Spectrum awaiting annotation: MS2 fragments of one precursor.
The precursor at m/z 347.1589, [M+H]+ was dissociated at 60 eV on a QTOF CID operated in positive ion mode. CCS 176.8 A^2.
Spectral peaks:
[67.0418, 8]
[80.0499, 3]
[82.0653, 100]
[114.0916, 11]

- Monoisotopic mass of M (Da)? 346.1504
- Assign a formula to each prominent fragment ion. 114.0916 C6H12NO+, 82.0653 C5H8N+, 67.0418 C4H5N+
- What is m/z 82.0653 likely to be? C5H8N+
- Give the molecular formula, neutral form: C16H21F3N2O3
- Substructures: amide; methoxy; tertiary amine; benzene ring; pyrrolidine; trifluoromethyl
- Connectivity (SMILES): COC1CC(C(=O)NCCOc2cccc(C(F)(F)F)c2)N(C)C1
